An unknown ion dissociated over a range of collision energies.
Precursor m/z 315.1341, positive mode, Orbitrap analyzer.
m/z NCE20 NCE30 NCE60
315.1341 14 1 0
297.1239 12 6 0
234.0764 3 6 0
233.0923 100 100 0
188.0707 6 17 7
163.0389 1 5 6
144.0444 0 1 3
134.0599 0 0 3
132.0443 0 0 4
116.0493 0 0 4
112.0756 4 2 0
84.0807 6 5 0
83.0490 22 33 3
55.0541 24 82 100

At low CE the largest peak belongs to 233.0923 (C12H13N2O3+); by high CE, 55.0541 (C4H7+) is largest.
Question: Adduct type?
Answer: [M+H]+
Question: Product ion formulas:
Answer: 297.1239 C17H17N2O3+; 233.0923 C12H13N2O3+; 188.0707 C11H10NO2+; 83.0490 C5H7O+; 55.0541 C4H7+
Question: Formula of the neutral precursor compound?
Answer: C17H18N2O4
Question: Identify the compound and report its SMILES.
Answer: O=C(NCc1cc(-c2ccc3c(c2)OCCO3)on1)C1CCC1
